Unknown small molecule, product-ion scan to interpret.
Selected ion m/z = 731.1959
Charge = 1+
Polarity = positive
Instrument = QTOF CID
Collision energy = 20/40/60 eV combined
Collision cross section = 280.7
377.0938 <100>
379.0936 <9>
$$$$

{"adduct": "[2M+Na]+", "neutral_mass": "354.1038", "precursor_ion": "C38H36N4NaO6S2+", "formula": "C19H18N2O3S", "rdbe": "12", "groups": "amide; methoxy; benzene ring; thiazole", "smiles": "COc1ccc(OCC(=O)Nc2ncc(Cc3ccccc3)s2)cc1", "name": "N-(5-benzyl-1,3-thiazol-2-yl)-2-(4-methoxyphenoxy)acetamide"}
